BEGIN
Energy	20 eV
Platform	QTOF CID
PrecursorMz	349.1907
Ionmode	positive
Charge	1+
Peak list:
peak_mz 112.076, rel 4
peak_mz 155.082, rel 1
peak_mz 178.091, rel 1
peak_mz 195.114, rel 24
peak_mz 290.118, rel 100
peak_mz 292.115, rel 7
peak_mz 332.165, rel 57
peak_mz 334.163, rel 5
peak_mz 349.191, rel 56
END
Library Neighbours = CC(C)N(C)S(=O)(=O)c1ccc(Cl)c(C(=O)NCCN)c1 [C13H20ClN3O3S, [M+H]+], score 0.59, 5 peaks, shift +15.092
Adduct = [M+H]+
Candidate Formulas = C14H28N4O4S (+0.9 ppm), C13H26FN6O2P (-1.3 ppm), C20H29O3P (-5.8 ppm), C15H29N2O5P (+5.8 ppm), C20H23F3N2 (+6.0 ppm); 40 CHNOPSFCl formulas within 10 ppm
Formula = C14H28N4O4S
Precursor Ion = C14H29N4O4S+
Neutral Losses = H3N (ammonia) to 332.165
Groups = amide, sulfonamide, urea, piperidine
Smiles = CC(C)N(CCCNC(=O)C1CCCN(C(N)=O)C1)S(C)(=O)=O
